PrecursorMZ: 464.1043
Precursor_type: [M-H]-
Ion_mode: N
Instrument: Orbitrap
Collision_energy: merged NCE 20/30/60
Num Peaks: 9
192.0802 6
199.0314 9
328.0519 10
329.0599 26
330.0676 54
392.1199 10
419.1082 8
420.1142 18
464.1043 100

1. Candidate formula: C29H20ClNO3
2. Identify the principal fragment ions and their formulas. 420.1142 C28H19ClNO-, 419.1082 C28H18ClNO-, 392.1199 C27H19ClN-, 330.0676 C21H13ClNO-, 328.0519 C21H11ClNO-
3. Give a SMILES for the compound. c1ccccc1C(=C1C(=O)N(Cc2cccc(C(=O)O)c2)c2ccccc21)c1ccc(Cl)cc1
